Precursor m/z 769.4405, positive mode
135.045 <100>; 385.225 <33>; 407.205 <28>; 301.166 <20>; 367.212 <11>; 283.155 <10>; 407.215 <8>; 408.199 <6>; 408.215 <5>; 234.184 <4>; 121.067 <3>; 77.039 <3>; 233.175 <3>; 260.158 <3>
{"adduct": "[2M+H]+", "formula": "C21H28N4O3", "diagnostic_ions": "135.045 = methylenedioxybenzyl or methoxybenzoyl; 77.039 = phenyl", "rdbe": "10", "smiles": "CCCCC(=O)N1CCCC(c2n[nH]cc2NC(=O)c2ccc(OC)cc2)C1", "instrument": "Bruker timsTOF Pro 2", "collision_energy": "60 eV", "ccs": "289.4"}
